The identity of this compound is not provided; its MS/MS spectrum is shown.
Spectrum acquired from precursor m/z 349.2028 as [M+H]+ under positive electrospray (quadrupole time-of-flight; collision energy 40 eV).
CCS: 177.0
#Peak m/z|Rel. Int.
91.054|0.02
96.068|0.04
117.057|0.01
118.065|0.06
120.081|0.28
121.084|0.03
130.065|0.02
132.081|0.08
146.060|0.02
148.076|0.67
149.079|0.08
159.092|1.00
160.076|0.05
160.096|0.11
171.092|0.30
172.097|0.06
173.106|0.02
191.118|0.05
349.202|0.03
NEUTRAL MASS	348.1950
PRECURSOR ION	C21H25N4O+
FRAGMENTS	171.092 C11H11N2+; 159.092 C10H11N2+; 148.076 C9H10NO+
FORMULA	C21H24N4O
RDBE	12
GROUPS	amide, tertiary amine, benzene ring, imidazole
SMILES	n1cc(CN(C)Cc2ccc(C(=O)NC)cc2)n(-c2ccccc2)c1C
